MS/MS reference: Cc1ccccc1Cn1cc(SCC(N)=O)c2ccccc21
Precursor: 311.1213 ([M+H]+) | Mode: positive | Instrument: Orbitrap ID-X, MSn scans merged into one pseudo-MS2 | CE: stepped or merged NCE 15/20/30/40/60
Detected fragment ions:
51.0230,7
79.0540,5
91.0541,6
95.0490,6
103.0540,7
105.0695,76
115.0540,9
176.0620,6
177.0698,6
178.0776,7
202.0777,8
203.0855,6
204.0808,30
205.0886,18
217.0886,14
218.0965,18
219.1043,9
220.1121,100
252.0842,22
311.1201,9
